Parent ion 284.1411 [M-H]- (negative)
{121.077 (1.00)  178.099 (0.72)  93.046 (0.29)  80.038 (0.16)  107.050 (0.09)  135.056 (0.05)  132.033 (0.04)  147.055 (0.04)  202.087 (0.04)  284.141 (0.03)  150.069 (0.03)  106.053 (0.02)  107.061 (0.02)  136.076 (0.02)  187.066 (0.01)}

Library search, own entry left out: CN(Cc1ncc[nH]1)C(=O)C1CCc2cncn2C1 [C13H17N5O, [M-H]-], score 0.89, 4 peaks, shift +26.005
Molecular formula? C16H19N3O2
double_bond_equivalents: 9
Contained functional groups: amide, phenol, benzene ring, imidazole
Inferred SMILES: CN(Cc1cccc(O)c1)C(=O)C1CCc2cncn2C1
Which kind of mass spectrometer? Bruker timsTOF Pro 2
Collision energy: 40 eV
CCS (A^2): 171.9
